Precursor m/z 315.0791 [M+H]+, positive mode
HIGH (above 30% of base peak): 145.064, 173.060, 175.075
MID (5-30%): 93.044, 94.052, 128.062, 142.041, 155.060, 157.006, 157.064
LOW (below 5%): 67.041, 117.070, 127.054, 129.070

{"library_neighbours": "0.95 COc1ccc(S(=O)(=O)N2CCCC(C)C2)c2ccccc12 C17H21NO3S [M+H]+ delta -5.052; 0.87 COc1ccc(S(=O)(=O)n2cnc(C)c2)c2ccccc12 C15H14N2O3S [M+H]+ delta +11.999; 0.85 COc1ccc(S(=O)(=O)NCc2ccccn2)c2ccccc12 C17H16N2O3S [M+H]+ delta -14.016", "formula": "C16H14N2O3S", "name": "4-methoxy-N-(pyridin-4-yl)naphthalene-1-sulfonamide", "smiles": "COc1ccc(S(=O)(=O)Nc2ccncc2)c2ccccc12", "instrument": "Orbitrap ID-X", "collision_energy": "60% (normalized)"}
